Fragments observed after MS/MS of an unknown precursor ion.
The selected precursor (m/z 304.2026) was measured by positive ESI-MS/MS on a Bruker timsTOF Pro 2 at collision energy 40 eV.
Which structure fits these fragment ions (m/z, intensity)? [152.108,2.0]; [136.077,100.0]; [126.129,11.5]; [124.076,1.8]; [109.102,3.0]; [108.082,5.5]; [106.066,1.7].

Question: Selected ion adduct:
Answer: [M+H]+
Question: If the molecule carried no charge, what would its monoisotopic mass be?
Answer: 303.1947
Question: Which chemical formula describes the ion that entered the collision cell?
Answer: C17H26N3O2+
Question: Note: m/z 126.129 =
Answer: C8H16N+
Question: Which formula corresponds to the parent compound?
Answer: C17H25N3O2
Question: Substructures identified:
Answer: urea, pyridine, piperidine
Question: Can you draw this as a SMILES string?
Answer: C12CCCC(C1)CN(C(=O)NCc1ccc(C)n(C)c1=O)C2
